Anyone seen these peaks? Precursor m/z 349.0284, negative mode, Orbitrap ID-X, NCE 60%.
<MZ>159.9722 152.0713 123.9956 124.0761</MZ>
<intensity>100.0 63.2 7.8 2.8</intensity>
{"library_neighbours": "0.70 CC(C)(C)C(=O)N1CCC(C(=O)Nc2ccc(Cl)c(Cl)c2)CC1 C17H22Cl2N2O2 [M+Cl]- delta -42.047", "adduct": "[M+Cl]-", "formula": "C14H16Cl2N2O2", "smiles": "NC(=O)C1CCCCC1C(=O)Nc1ccc(Cl)c(Cl)c1", "name": "Lu AF21934"}
